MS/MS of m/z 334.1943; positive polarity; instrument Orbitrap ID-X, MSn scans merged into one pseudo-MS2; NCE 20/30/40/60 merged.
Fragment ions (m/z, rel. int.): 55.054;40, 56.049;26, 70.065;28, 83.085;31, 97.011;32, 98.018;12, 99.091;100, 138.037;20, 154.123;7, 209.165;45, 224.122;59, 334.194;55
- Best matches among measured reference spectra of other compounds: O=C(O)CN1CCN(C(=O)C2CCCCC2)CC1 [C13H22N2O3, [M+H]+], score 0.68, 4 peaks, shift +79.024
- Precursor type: [M+H]+
- Possible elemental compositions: C16H29FNO3P (+0.3 ppm), C10H23N9O4 (-0.8 ppm), C18H27N3OS (-1.4 ppm), C12H26F3N3O4 (-1.6 ppm), C10H26ClF2N7O (+4.4 ppm); 14 CHNOPSFCl formulas within 5 ppm
- Molecular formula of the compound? C18H27N3OS
- What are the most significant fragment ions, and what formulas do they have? 224.122 C11H18N3S+, 209.165 C12H21N2O+, 138.037 C7H8NS+, 99.091 C5H11N2+, 83.085 C6H11+, 70.065 C4H8N+, 56.049 C3H6N+, 55.054 C4H7+
- Annotated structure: O=C(CC1CCCC1)N1CCN(Cc2nc(C3CC3)cs2)CC1
